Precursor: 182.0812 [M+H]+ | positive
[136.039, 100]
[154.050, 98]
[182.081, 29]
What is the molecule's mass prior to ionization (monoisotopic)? 181.0739
Possible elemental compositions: C9H11NO3 (+0.2 ppm), C7H13F2NS (+1.4 ppm), C4H12ClN5O (+4.9 ppm)
Which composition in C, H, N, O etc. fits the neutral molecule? C9H11NO3
Peak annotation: 154.050 C7H8NO3+, 136.039 C7H6NO2+
Structure, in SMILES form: CCOc1nccc(C)c1C(=O)O
MS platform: Orbitrap ID-X
Collision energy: NCE 15%
